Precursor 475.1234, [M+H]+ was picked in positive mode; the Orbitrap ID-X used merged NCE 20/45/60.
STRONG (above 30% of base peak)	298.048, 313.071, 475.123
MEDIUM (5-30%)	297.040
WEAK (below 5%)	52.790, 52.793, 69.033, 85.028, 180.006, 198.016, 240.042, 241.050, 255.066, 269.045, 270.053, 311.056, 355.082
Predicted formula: C23H22O11
Substructures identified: alcohol; methoxy; glycoside; benzene ring
Proposed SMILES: COc1c2c(cc3occ(-c4ccc(OC5OC(CO)C(O)C(O)C5O)cc4)c(=O)c13)OCO2
Compound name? 5-Methoxy-4'-(beta-D-glucopyranosyloxy)-6,7-(methylenedioxy)isoflavone
